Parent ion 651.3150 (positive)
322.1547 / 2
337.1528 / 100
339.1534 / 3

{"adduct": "[2M+Na]+", "neutral_mass": "314.1630", "formula": "C18H22N2O3", "fragments": "337.1528 C18H22N2NaO3+", "rdbe": "9", "instrument": "Bruker timsTOF Pro 2", "collision_energy": "40 eV", "ccs": "242.6"}
